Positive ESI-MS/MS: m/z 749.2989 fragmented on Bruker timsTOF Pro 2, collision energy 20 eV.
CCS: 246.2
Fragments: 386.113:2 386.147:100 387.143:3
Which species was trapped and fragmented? [2M+Na]+. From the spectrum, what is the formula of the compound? C19H20F3N3O.
